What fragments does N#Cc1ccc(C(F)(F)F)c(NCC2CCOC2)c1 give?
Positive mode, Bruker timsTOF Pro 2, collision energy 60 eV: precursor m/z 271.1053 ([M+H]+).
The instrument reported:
107.0288, 11
114.0330, 9 = C8H4N+
125.0201, 54 = C7H3F2+
126.0148, 6
132.0261, 22
141.0445, 11 = C9H5N2+
144.0256, 6
152.0315, 100
155.0636, 6
159.0356, 20 = C9H4FN2+
164.0306, 8 = C9H4F2N+
165.0450, 8
185.0494, 6 = C11H6FN2+
191.0420, 38 = C10H5F2N2+
203.0417, 12 = C11H5F2N2+
Ion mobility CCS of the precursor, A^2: 155.4
